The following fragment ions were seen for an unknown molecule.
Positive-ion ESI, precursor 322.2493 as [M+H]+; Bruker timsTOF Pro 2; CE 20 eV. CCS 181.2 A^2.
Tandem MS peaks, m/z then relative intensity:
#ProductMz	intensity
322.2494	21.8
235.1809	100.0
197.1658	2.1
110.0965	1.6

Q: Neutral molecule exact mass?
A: 321.2416
Q: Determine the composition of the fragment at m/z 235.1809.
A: C14H23N2O+
Q: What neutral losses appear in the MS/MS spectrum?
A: C4H9NO (morpholine) to 235.1809
Q: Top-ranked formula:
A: C18H31N3O2
Q: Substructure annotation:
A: tertiary amine; piperidine; morpholine
Q: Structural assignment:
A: n1cc(C(C)(C)C)oc1CN1CCC(CN2CCOCC2)CC1
